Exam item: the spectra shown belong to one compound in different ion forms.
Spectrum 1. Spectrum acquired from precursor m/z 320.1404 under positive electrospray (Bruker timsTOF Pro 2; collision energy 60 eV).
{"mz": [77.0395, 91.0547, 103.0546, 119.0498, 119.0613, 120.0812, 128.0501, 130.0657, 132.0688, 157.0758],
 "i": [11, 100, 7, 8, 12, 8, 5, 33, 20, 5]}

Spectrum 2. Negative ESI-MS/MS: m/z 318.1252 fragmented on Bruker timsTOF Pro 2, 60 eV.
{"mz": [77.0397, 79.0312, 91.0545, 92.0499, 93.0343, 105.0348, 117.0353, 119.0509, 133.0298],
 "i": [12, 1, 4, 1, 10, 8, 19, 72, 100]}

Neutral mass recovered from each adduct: 319.1331 from 320.1404 as [M+H]+; 319.1325 from 318.1252 as [M-H]-.
formula: C19H17N3O2
fragments: from the [M+H]+ precursor, 130.0657 C9H8N+, 120.0812 C8H10N+, 119.0498 C8H7O+, 91.0547 C7H7+, 77.0395 C6H5+
smiles: Cc1cnn(-c2ccccc2)c1NC(=O)C1COc2ccccc21
